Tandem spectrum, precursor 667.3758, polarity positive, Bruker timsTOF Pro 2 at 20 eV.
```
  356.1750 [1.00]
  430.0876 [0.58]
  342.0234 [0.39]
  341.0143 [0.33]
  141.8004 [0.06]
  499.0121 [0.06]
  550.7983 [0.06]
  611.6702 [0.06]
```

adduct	[2M+H]+
formula	C18H24FN3O2
